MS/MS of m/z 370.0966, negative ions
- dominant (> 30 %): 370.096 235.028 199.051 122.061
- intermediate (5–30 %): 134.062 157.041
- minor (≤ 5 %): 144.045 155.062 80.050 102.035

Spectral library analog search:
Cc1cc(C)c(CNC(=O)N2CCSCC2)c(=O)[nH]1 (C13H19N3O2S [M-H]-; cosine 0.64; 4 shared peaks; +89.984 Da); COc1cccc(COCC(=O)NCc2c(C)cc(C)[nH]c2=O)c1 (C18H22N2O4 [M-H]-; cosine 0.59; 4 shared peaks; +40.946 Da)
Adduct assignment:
[M-H]-
Monoisotopic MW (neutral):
371.1037
Based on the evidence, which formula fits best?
C19H18ClN3O3
For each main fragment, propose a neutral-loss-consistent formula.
235.028 C11H8ClN2O2-; 199.051 C11H7N2O2-; 134.062 C8H8NO-; 122.061 C7H8NO-
SMILES:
Cc1cc(C)c(CNC(=O)c2c(-c3ccccc3Cl)noc2C)c(=O)[nH]1
MS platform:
Bruker timsTOF Pro 2
Energy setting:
20/40/60 eV combined
CCS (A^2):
184.3
